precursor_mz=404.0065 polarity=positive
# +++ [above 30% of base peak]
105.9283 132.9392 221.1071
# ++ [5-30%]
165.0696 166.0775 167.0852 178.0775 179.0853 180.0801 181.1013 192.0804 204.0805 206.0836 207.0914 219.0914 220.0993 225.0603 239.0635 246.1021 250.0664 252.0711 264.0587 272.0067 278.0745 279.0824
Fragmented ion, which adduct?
[M+H]+
What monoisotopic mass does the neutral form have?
402.9990
Which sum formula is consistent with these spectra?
C17H14BrN3O2S
Total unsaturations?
12
Predicted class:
Azoles / Triazoles
Resolved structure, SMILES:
O=C(O)CSc1nnc(Br)n1-c1ccc(C2CC2)c2ccccc12
What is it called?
Lesinurad
Instrument:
Orbitrap ID-X
Collision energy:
NCE 45%
